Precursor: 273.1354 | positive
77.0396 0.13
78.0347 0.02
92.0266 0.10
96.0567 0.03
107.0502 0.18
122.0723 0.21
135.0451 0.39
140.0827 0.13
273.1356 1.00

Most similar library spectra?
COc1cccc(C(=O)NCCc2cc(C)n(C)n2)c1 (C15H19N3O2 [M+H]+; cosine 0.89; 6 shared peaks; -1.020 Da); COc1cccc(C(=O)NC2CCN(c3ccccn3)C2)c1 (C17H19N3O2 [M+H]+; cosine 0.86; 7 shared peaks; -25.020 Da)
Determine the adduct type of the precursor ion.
[M+H]+
Possible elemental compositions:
C6H18ClFN8O (+1.9 ppm), C14H16N4O2 (+2.9 ppm), C13H20O6 (+7.8 ppm); 19 CHNOPSFCl formulas within 10 ppm
Give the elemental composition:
C14H16N4O2
Exercise: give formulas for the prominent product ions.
135.0451 C8H7O2+; 122.0723 C6H8N3+; 107.0502 C7H7O+; 77.0396 C6H5+
Can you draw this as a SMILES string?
COc1cccc(C(=O)NC2CCc3ncnn3C2)c1
MS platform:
Bruker timsTOF Pro 2
Collision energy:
20/40/60 eV combined
Collision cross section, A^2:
166.7
